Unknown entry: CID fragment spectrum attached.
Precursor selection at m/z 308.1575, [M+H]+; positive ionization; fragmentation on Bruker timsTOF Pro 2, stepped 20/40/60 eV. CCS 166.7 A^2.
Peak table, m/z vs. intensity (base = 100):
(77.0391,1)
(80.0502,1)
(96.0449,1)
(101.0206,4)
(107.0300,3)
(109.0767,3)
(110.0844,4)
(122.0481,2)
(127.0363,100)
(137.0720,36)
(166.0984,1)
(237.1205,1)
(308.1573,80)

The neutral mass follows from [M+H]+ as 308.1575 - 1.0073 = 307.1502 Da.
Mass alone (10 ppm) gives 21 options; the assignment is C16H19F2N3O, error +2.0 ppm, RDBE 8.
Formulas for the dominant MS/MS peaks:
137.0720 C7H9N2O+, loss of C9H11F2N
127.0363 C7H5F2+, loss of C9H15N3O
110.0844 C6H10N2+, loss of C10H10F2NO
Bond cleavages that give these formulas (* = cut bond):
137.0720 *C(=O)c1c(C)nn(C)c1C
127.0363 *Cc1c(F)cccc1F
110.0844 *c1c(C)nn(C)c1C
All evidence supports C16H19F2N3O with the connectivity CCN(Cc1c(F)cccc1F)C(=O)c1c(C)nn(C)c1C.
